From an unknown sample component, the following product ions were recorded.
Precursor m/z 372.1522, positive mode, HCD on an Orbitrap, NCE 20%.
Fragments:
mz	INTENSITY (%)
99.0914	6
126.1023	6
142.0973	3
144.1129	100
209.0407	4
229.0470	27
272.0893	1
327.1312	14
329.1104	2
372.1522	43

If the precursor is [M+H]+, then M = 372.1522 - 1.0073 = 371.1449 Da.
With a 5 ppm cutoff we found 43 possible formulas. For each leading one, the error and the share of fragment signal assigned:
C17H20F3N3O3 -2.0 ppm, 100%
C12H26N3O8P -2.2 ppm, 98%
C12H26FN5O3S2 -3.2 ppm, 100%
C10H20F3N9OS -3.9 ppm, 100%
C12H18FN9O4 -4.5 ppm, 100%
Explained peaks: C17H20F3N3O3 ties C12H18FN9O4. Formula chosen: C17H20F3N3O3 (-2.0 ppm, RDBE 8).
The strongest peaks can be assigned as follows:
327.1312 C16H18F3N2O2+, loss of formamide (or NH3 + CO) (CH3NO)
229.0470 C11H8F3O2+, loss of C6H13N3O
209.0407 C11H7F2O2+, loss of C6H14FN3O
144.1129 C6H14N3O+, loss of C11H7F3O2
142.0973 C6H12N3O+, loss of C11H9F3O2
126.1023 C6H12N3+, loss of C11H9F3O3
99.0914 C5H11N2+, loss of C12H10F3NO3
Pretty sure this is NC(=O)CN1CCN(C(=O)C2CC2c2ccc(OC(F)(F)F)cc2)CC1 - formula checks out as C17H20F3N3O3.
Because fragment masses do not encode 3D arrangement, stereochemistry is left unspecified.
